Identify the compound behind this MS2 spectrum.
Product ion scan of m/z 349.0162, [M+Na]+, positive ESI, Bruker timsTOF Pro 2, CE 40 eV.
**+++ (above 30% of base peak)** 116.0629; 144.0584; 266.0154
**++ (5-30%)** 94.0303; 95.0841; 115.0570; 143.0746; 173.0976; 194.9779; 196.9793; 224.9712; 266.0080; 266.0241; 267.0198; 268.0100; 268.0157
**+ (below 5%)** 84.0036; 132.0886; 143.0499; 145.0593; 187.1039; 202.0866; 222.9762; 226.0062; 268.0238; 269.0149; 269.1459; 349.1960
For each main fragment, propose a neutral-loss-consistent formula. 266.0154 C10H14BrNNaO+, 266.0080 C11H11BrN2O+, 144.0584 C10H8O+, 143.0746 C10H9N+, 116.0629 C9H8+
Chemical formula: C13H15BrN2O3
How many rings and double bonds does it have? 7
Q: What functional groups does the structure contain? amide; carbamate; benzene ring; aryl bromide
What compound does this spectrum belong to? 2-{[2-(3-bromophenyl)cyclopropyl]formamido}ethyl carbamate
Structural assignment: NC(=O)OCCNC(=O)C1CC1c1cccc(Br)c1
